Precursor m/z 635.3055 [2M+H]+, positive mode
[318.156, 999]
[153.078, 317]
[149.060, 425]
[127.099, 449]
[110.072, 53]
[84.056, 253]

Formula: C15H19N5O3
Fragments: 318.156 C15H20N5O3+, 149.060 C9H9O2+, 127.099 C5H11N4+
Groups: urea; benzene ring
Smiles: CC(NC(=O)NCc1ccc2c(c1)OCCO2)c1nncn1C
Instrument: Bruker timsTOF Pro 2
Collision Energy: stepped 20/40/60 eV
Ccs: 237.6
